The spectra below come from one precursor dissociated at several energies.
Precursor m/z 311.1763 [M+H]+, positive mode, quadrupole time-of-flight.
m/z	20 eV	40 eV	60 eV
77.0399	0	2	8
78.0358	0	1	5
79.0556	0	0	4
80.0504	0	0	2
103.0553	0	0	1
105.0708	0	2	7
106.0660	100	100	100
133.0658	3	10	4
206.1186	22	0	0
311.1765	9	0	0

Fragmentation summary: 206.1186 C12H16NO2+, 133.0658 C9H9O+, 106.0660 C7H8N+
Identify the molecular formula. C19H22N2O2
Identify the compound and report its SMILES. CN(CCc1ccncc1)C(=O)CC1CCOc2ccccc21
So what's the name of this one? 2-(3,4-dihydro-2H-1-benzopyran-4-yl)-N-methyl-N-[2-(pyridin-4-yl)ethyl]acetamide
